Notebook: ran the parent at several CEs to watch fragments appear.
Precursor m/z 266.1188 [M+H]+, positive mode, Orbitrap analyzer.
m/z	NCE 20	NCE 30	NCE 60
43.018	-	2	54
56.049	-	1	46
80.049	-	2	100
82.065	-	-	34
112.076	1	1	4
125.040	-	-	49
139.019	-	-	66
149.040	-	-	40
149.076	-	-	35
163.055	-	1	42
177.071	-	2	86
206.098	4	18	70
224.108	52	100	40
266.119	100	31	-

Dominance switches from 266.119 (C14H17FNO3+) to 80.049 (C5H6N+) across the collision energy range.
Which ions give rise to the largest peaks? 224.108 C12H15FNO2+, 206.098 C12H13FNO+, 177.071 C11H10FO+, 163.055 C10H8FO+, 149.076 C10H10F+, 149.040 C9H6FO+, 139.019 C7H4FO2+, 125.040 C7H6FO+
Anyone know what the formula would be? C14H16FNO3
Any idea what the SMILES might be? CC(=O)N1CCC(C(=O)c2cc(F)ccc2O)CC1
